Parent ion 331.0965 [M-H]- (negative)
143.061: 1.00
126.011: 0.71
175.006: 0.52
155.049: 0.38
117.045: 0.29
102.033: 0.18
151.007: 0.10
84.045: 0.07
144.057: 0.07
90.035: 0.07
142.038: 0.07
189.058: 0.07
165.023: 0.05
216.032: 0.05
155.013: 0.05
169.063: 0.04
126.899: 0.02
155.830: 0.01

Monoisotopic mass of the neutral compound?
332.1040
Based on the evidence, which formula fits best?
C16H17ClN4O2
Top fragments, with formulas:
175.006 C9H4ClN2-; 143.061 C9H7N2-; 84.045 C4H6NO-
Substructures:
amide; benzene ring; pyrazole; aryl chloride
Give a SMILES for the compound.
Cc1cc(NC(=O)CNC(=O)C2CC2)n(-c2cccc(Cl)c2)n1
Instrument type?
Bruker timsTOF Pro 2
Energy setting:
60 eV
Collision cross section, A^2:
195.1
